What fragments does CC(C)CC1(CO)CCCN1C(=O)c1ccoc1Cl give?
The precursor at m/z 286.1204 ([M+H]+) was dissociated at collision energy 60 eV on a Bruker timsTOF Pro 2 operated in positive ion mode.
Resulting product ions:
DOMINANT [30-100%] | 86.9632, 128.9744 [C5H2ClO2+]
INTERMEDIATE [5-30%] | 72.9842 [C3H2Cl+], 100.9794 [C4H2ClO+]
MINOR [0-5%] | 79.0541 [C6H7+], 81.0701 [C6H9+]
CCS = 161.3
